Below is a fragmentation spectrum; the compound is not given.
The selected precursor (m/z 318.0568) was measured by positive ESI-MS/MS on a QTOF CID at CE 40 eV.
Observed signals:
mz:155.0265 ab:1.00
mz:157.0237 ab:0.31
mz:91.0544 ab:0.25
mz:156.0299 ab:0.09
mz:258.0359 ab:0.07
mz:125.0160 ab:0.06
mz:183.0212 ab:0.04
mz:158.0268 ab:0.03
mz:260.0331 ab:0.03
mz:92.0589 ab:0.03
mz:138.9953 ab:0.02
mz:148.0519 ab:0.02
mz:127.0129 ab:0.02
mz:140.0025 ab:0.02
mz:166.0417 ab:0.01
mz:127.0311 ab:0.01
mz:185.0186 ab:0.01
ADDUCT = [M+H]+
FORMULA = C13H16ClNO4S
SMILES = COC(=O)C(c1cccc(Cl)c1)N1CCS(=O)(=O)CC1
